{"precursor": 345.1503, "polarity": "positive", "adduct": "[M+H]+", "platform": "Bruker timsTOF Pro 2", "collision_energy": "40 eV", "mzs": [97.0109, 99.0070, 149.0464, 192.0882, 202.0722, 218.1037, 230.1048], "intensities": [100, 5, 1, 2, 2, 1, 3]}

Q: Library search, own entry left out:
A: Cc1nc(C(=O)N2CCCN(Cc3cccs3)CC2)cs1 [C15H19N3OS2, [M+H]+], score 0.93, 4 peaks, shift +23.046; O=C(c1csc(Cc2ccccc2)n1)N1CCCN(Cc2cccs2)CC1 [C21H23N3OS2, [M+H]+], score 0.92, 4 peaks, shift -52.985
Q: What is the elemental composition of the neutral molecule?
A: C16H20N6OS
Q: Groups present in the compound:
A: tertiary amine; thiophene; pyrazole; pyrimidine
Q: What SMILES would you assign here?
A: Cn1ncc2c(=O)[nH]c(N3CCCN(Cc4cccs4)CC3)nc21
